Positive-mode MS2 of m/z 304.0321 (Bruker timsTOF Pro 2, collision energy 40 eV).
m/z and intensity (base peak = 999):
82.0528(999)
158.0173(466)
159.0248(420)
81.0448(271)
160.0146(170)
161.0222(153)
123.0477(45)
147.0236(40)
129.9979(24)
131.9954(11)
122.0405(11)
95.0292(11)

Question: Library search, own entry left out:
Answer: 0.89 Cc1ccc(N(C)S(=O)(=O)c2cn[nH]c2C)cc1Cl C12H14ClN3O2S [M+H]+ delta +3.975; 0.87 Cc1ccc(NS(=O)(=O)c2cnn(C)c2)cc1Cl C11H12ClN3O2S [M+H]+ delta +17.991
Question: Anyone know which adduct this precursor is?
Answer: [M+H]+
Question: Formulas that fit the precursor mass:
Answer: C11H11ClFN3O2S (+1.2 ppm), C8H9ClF3N3O4 (+4.8 ppm), C7H9F3N3O5P (+5.4 ppm), C10F3N9 (+6.4 ppm), C8H15ClNO7P (-8.7 ppm); 60 CHNOPSFCl formulas within 10 ppm
Question: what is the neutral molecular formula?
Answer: C11H11ClFN3O2S
Question: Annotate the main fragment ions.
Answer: 158.0173 C7H6ClFN+, 82.0528 C4H6N2+, 81.0448 C4H5N2+
Question: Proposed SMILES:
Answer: CN(c1ccc(F)c(Cl)c1)S(=O)(=O)c1cnn(C)c1
